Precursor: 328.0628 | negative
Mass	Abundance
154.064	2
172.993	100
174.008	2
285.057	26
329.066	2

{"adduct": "[M-H]-", "candidate_formulas": "C14H17Cl2N3O2 (+0.9 ppm), C14H13F2NO6 (-3.1 ppm), C20H12ClN3 (-5.8 ppm), C21H12FNS (+8.0 ppm); 80 CHNOPSFCl formulas within 10 ppm", "formula": "C14H17Cl2N3O2", "precursor_ion": "C14H16Cl2N3O2-", "smiles": "CC(C(=O)NC1CCN(C(N)=O)C1)c1ccc(Cl)c(Cl)c1", "instrument": "Bruker timsTOF Pro 2", "collision_energy": "20/40/60 eV combined", "ccs": "179.4"}
